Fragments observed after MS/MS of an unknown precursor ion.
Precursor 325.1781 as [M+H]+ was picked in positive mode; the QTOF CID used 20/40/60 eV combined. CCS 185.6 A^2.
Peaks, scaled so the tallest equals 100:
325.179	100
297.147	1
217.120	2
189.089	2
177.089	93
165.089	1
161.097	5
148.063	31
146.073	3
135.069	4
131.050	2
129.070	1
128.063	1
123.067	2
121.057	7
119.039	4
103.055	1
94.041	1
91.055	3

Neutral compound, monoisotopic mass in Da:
324.1699
Formula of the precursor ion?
C17H21N6O+
Annotate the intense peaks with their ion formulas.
177.089 C7H9N6+; 161.097 C11H13O+; 148.063 C6H6N5+
m/z 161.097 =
C11H13O+
To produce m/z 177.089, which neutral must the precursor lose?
C10H12O
Informative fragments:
91.055 = benzyl/tropylium
Proposed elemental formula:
C17H20N6O
What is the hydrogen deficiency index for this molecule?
11
Which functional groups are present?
methoxy, benzene ring, pyrrolidine, pyrazole, pyrimidine
Which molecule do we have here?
6-[3-(4-methoxyphenyl)pyrrolidin-1-yl]-1-methyl-1H-pyrazolo[3,4-d]pyrimidin-4-amine
What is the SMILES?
c1cc(OC)ccc1C1CCN(c2nc(N)c3cnn(C)c3n2)C1
